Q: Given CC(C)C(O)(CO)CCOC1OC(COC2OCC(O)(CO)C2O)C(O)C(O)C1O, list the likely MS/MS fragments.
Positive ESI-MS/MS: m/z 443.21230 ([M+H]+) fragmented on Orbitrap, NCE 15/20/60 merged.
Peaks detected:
5–30 % at m/z 55.05408; 69.03326; 69.06965; 85.02818; 95.08531; 99.04386; 131.10650; 133.04935; 149.11716; 264.11632.
> 30 % at m/z 83.08529; 113.09587.
